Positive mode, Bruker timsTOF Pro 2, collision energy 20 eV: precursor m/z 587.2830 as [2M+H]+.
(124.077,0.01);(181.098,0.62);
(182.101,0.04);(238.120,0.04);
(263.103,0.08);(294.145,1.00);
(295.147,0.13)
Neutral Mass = 293.1376
Formula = C14H19N3O4
Smiles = c1cc(OC)c(NC(=O)CNC(=O)CC)cc1C(=O)NC
Name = 4-methoxy-N-methyl-3-(2-propanamidoacetamido)benzamide
